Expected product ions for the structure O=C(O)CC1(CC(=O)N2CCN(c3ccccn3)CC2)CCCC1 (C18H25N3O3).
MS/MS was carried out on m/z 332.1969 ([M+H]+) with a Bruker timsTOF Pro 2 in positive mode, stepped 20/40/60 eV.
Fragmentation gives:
(332.1972) 93
(314.1866) 100
(164.1189) 84
(147.0923) 67
(121.0765) 87
(109.0650) 18
(95.0858) 23
(81.0700) 58
CCS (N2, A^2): 174.9
